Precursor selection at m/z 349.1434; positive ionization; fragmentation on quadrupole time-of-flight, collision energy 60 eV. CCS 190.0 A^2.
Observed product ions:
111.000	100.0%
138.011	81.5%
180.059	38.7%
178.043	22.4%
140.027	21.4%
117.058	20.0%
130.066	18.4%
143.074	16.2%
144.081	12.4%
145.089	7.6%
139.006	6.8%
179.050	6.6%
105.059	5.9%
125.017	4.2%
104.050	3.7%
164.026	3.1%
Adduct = [M+H]+
Formula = C17H21ClN4O2
Smiles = CN(C)Cc1cc(C(=O)NC2CCN(c3ccc(Cl)cc3)C2)no1
